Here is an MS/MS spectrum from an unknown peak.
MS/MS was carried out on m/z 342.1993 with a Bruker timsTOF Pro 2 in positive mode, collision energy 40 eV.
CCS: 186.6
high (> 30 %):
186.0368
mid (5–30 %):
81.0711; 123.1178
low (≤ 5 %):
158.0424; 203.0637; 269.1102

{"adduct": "[M+H]+", "neutral_mass": "341.1915", "fragments": "186.0368 C8H6F2NO2+, 123.1178 C9H15+, 81.0711 C6H9+", "formula": "C17H25F2N3O2", "rdbe": "6", "groups": "amide, secondary amine, pyridine, piperidine", "smiles": "CC1(C)CC(NC(=O)c2ccc(OCC(F)F)nc2)CC(C)(C)N1", "name": "6-(2,2-difluoroethoxy)-N-(2,2,6,6-tetramethylpiperidin-4-yl)pyridine-3-carboxamide"}
